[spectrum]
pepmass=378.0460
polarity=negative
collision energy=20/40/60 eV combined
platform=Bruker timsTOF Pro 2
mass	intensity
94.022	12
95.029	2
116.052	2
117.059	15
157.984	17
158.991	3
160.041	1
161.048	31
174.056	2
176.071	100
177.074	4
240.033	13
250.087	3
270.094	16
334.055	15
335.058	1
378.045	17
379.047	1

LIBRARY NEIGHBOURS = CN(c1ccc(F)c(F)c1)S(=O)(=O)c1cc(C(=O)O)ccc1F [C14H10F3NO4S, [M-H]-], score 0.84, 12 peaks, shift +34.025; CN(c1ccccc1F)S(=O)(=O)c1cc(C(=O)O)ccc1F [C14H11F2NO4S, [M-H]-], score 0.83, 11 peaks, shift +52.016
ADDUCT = [M-H]-
NEUTRAL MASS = 379.0526
FORMULA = C17H14FNO6S
FRAGMENTS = 176.071 C10H10NO2-, 157.984 C6H3FO2S-, 117.059 C8H7N-
SMILES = COC(=O)c1ccc2c(c1)CCN2S(=O)(=O)c1cc(C(=O)O)ccc1F
